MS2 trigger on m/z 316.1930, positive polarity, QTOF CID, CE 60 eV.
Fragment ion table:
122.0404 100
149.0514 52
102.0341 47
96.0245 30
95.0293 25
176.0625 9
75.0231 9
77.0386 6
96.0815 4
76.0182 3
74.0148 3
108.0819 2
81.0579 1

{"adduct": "[M+H]+", "neutral_mass": "315.1859", "precursor_ion": "C17H23FN5+", "fragments": "176.0625 C9H7FN3+; 122.0404 C7H5FN+; 102.0341 C7H4N+; 95.0293 C6H4F+; 75.0231 C6H3+", "diagnostic_ions": "77.0386 = phenyl", "formula": "C17H22FN5", "rdbe": "9", "groups": "secondary amine; tertiary amine; benzene ring; pyrrolidine; aryl fluoride", "smiles": "CC12CNCC1(C)CN(Cc1ccc(-n3cncn3)c(F)c1)C2"}
